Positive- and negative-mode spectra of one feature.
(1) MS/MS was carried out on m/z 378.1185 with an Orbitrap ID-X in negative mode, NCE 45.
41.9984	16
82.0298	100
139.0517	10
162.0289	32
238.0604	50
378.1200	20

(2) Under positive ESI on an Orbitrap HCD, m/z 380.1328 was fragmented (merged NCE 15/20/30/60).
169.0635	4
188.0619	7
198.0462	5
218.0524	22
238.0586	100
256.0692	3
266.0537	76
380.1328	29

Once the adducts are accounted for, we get 379.1258 from 378.1185 as [M-H]-; 379.1255 from 380.1328 as [M+H]+.
formula: C17H16F3N5O2
fragments: from the [M+H]+ precursor, 266.0537 C12H7F3N3O+; 238.0586 C11H7F3N3+; 218.0524 C11H6F2N3+; 198.0462 C11H5FN3+; 169.0635 C10H7N3+
smiles: O=C1CC(CNC(=O)c2cccc(Nc3nccc(C(F)(F)F)n3)c2)CN1
